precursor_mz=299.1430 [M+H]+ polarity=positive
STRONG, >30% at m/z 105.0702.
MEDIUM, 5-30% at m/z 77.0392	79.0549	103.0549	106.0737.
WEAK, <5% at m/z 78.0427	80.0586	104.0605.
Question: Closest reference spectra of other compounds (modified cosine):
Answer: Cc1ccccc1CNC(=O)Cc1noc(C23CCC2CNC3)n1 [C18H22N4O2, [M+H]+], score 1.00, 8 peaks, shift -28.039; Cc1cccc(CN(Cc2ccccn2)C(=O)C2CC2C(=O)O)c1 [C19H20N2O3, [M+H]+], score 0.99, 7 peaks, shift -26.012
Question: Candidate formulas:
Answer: C14H22N2O3S (+2.0 ppm), C8H23N6O2PS (+5.5 ppm), C10H22N2O8 (-6.3 ppm); 30 CHNOPSFCl formulas within 10 ppm
Question: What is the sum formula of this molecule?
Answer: C14H22N2O3S
Question: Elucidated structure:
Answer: Cc1ccc(CNCCS(=O)(=O)N2CCOCC2)cc1
Question: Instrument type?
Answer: Bruker timsTOF Pro 2
Question: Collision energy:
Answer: 60 eV
Question: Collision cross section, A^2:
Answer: 172.3
